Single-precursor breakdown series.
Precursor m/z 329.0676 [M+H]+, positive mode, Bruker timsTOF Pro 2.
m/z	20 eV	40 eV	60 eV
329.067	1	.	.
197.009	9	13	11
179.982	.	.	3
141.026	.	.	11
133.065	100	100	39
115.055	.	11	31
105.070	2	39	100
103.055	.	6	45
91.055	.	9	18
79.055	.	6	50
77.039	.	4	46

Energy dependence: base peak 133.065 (C9H9O+) at low CE -> 105.070 (C8H9+) at high CE.
1. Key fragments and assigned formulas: 197.009 C6H5ClF3N2+; 141.026 C6H3F2N2+; 133.065 C9H9O+; 115.055 C9H7+; 105.070 C8H9+; 103.055 C8H7+; 91.055 C7H7+
2. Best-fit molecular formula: C15H12ClF3N2O
3. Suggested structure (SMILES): OC1Cc2ccccc2C1Nc1ncc(C(F)(F)F)cc1Cl
